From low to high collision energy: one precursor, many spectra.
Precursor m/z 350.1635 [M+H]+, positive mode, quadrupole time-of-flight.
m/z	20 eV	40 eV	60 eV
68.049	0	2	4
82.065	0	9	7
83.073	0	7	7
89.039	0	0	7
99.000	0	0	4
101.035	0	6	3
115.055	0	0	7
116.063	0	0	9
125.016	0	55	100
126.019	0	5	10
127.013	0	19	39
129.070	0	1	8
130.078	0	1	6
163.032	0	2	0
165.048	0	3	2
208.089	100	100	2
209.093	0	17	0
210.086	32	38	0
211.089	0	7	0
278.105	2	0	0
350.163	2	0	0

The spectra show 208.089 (C12H15ClN+) as the strongest signal at low energy, with 125.016 (C7H6Cl+) taking its place at high energy.
Question: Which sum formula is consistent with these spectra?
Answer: C18H24ClN3O2
Question: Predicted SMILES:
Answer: C1CCCN(Cc2nc(COC(C)C)no2)C1c1ccc(Cl)cc1
Question: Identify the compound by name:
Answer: 2-(4-chlorophenyl)-1-({3-[(propan-2-yloxy)methyl]-1,2,4-oxadiazol-5-yl}methyl)piperidine
